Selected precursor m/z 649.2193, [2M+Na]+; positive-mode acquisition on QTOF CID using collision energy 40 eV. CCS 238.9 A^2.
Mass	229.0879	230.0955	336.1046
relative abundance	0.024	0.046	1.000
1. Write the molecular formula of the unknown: C15H20FNO3S
2. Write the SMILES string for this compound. CC(C)S(=O)(=O)C(C)C(=O)NC1CC1c1cccc(F)c1
